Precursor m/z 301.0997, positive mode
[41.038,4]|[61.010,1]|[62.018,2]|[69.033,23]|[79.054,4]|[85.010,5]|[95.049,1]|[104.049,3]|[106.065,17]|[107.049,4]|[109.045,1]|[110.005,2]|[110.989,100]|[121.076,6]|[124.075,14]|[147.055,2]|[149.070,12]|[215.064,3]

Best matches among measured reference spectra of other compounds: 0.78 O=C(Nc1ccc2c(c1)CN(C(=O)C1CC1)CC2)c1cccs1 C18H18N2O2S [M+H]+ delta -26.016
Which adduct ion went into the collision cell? [M+H]+
Best-fit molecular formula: C16H16N2O2S
Fragment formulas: 149.070 C8H9N2O+; 121.076 C7H9N2+; 110.989 C5H3OS+; 106.065 C7H8N+; 69.033 C4H5O+
Which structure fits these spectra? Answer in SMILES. Cc1c(NC(=O)c2cccs2)cccc1NC(=O)C1CC1
MS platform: Orbitrap ID-X
Collision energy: NCE 60
